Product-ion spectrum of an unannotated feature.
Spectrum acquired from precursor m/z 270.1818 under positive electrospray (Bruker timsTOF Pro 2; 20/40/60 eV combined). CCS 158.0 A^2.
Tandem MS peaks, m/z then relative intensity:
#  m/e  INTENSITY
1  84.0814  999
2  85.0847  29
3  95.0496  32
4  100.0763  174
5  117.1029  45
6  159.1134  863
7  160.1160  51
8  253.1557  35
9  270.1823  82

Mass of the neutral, [M+H]+ basis: 270.1818 - 1.0073 = 269.1745 Da
10 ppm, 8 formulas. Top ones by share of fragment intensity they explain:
C13H23N3O3 +2.2 ppm, 96%
C11H25F2N3S +3.0 ppm, 49%
C7H24N7O2P +6.0 ppm, 93%
Equal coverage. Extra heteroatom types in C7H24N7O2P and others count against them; C13H23N3O3 stands (+2.2 ppm, RDBE 4).
Reading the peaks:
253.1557 C13H21N2O3+, loss of ammonia (H3N)
159.1134 C7H15N2O2+, loss of C6H9NO
117.1029 C5H13N2O+, loss of C8H11NO2
100.0763 C5H10NO+, loss of C8H14N2O2; methylene-morpholinium
95.0496 C6H7O+, loss of C7H17N3O2
84.0814 C5H10N+, loss of C8H14N2O3
So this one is N-{[4-(1-aminocyclopentanecarbonyl)morpholin-2-yl]methyl}acetamide, C13H23N3O3, with SMILES CC(=O)NCC1CN(C(=O)C2(N)CCCC2)CCO1.
